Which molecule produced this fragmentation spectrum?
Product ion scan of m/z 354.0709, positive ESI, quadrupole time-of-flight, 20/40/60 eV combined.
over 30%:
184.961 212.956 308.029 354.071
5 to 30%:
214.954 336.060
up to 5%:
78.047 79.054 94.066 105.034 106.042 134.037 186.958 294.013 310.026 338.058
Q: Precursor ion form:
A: [M+H]+
Q: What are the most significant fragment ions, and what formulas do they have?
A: 336.060 C16H19BrNO2+; 308.029 C14H15BrNO2+; 294.013 C13H13BrNO2+; 212.956 C8H6BrO2+; 184.961 C7H6BrO+; 106.042 C7H6O+
Q: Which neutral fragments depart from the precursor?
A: H2O (water) to 336.060
Q: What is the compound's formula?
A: C16H20BrNO3
Q: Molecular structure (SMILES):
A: CC1C(O)CC2CCC1N2Cc1ccc(C(=O)O)cc1Br
Q: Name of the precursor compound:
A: 3-bromo-4-({3-hydroxy-2-methyl-8-azabicyclo[3.2.1]octan-8-yl}methyl)benzoic acid
